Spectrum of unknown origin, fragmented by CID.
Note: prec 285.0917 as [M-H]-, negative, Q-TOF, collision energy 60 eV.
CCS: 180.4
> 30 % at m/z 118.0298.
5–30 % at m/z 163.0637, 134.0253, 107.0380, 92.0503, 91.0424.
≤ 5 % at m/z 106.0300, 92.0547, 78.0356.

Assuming [M-H]-, what neutral mass results? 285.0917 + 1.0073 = 286.0990 Da.
Mass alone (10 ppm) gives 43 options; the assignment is C12H18N2O4S, error +0.9 ppm, RDBE 5.
Peak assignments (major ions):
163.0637 C9H9NO2-, loss of C3H8NO2S
118.0298 C7H4NO-, loss of C5H13NO3S
92.0503 C6H6N-, loss of C6H11NO4S
91.0424 C6H5N-, loss of C6H12NO4S
Annotation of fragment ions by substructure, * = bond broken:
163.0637 *c1ccc(NC(=O)COC)cc1
118.0298 *C(=O)Nc1ccc(*)cc1
92.0503 *Nc1ccc(*)cc1
91.0424 *Nc1ccc(*)cc1
The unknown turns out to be 2-methoxy-N-{4-[(propan-2-yl)sulfamoyl]phenyl}acetamide; its formula is C12H18N2O4S and its SMILES is COCC(=O)Nc1ccc(S(=O)(=O)NC(C)C)cc1.
